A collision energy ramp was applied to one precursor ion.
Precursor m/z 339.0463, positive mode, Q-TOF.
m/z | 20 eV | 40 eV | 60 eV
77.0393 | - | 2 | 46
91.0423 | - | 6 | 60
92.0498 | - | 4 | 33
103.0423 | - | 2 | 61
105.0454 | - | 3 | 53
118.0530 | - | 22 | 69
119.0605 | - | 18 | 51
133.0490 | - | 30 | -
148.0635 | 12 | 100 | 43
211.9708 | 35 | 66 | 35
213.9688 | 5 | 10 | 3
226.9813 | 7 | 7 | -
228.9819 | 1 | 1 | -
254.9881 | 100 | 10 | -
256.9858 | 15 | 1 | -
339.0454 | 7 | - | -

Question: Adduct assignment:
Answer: [M+H]+
Question: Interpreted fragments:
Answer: 254.9881 C8H8BrN4O+; 77.0393 C6H5+
Question: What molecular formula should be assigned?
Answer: C13H15BrN4O2
Question: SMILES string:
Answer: COc1ccc(Br)c(-c2nnn(CC3(O)CCC3)n2)c1
